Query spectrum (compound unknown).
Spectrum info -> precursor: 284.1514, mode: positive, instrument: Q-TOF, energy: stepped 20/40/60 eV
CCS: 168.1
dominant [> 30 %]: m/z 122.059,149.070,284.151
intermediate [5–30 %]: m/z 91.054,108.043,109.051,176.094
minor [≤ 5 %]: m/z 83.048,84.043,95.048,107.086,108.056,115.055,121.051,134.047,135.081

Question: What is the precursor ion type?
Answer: [M+H]+
Question: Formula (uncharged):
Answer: C15H17N5O
Question: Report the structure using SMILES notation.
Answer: Cc1cc(NCCOc2ccc(C)cc2)n2ncnc2n1
